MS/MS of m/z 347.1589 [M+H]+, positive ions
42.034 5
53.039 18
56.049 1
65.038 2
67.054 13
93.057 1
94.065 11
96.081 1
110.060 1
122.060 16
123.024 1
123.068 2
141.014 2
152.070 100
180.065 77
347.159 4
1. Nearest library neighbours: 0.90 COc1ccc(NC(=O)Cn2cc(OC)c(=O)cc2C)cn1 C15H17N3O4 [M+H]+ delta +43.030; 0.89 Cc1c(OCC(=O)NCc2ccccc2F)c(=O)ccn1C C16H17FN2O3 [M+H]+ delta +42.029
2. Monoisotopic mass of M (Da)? 346.1529
3. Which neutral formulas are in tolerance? C18H25ClF2O2 (+1.5 ppm), C21H27ClS (-1.7 ppm), C17H25F2O3P (+2.0 ppm), C18H22N2O5 (-3.6 ppm); 34 CHNOPSFCl formulas within 5 ppm
4. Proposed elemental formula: C18H22N2O5
5. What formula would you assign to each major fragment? 180.065 C9H10NO3+; 152.070 C8H10NO2+; 122.060 C7H8NO+; 94.065 C6H8N+; 67.054 C5H7+
6. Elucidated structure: Cc1cc(=O)c(OC)cn1CC(=O)NCCOc1ccccc1OC
7. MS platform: Orbitrap ID-X, MSn scans merged into one pseudo-MS2
8. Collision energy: merged NCE 15/20/40/60
